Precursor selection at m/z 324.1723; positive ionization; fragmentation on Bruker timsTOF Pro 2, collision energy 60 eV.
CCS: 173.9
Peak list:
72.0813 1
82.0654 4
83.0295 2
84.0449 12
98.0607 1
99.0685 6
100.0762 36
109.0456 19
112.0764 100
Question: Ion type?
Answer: [M+H]+
Question: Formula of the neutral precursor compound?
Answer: C16H22FN3O3
Question: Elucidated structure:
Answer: CC1OCCN(CC(=O)N(C)Cc2ccc(F)cc2)C1C(N)=O
